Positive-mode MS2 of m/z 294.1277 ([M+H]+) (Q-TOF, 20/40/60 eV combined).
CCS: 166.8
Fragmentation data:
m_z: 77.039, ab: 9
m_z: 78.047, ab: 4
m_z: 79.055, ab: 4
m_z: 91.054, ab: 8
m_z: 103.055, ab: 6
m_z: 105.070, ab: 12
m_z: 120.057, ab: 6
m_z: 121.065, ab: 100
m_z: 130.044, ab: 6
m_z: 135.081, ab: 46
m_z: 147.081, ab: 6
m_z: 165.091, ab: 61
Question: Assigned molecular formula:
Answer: C14H19N3O2S
Question: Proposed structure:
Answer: CCc1nsc(NC(CCO)c2ccc(OC)cc2)n1
